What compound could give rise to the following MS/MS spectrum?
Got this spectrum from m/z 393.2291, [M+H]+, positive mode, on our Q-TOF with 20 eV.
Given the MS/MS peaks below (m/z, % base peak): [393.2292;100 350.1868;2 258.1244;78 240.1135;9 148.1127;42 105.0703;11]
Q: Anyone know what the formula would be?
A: C23H28N4O2
Q: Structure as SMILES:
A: Cc1ccc(CN(C)CCC(=O)Nc2c(C)n(C)n(-c3ccccc3)c2=O)cc1
